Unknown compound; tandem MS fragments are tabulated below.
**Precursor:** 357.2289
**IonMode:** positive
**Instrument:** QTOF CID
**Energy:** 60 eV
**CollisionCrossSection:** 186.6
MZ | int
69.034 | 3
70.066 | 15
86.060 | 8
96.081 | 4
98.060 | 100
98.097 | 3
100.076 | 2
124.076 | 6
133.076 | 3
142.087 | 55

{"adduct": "[M+H]+", "formula": "C20H28N4O2", "smiles": "Cc1nc2ccccc2n1C1CCN(CC(O)CN2CCCC2=O)CC1"}
